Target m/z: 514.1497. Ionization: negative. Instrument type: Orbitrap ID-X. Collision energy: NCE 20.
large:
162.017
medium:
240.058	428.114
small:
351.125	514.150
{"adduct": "[M-H]-", "candidate_formulas": "C16H32F3N3O8S2 (-2.6 ppm), C27H25ClF3N3O2 (-3.4 ppm), C28H23F2N5OS (-4.2 ppm); 207 CHNOPSFCl formulas within 5 ppm", "formula": "C27H25ClF3N3O2", "class": "Stilbenes", "smiles": "C(c1ccc(Cl)cc1)C(c1cccc(C#N)c1)C(C)NC(=O)C(C)(C)Oc1ccc(C(F)(F)F)cn1"}
